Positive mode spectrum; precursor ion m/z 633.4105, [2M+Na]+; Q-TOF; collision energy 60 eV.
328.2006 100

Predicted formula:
C17H27N3O2
